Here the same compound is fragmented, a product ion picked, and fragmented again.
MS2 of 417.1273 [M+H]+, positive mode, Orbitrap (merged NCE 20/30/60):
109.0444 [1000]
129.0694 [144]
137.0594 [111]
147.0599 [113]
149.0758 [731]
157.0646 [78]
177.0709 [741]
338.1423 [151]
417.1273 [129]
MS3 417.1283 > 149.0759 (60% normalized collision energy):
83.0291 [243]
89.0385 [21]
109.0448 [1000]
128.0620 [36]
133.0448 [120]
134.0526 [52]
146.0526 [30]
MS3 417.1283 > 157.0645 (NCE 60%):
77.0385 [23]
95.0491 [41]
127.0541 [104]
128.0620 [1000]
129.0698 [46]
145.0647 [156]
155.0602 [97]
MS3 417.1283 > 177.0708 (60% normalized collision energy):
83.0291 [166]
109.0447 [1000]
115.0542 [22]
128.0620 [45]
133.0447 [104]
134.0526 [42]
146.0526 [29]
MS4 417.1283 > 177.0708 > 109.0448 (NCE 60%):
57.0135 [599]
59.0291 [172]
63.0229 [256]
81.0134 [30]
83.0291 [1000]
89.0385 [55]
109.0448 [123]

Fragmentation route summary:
C21H22FN2O4S+ -(C11H12N2O4S)-> C10H10F+
{"formula": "C21H21FN2O4S", "smiles": "COc1cc(Cc2noc(C3(Cc4ccccc4F)CC3)n2)ccc1S(C)(=O)=O"}
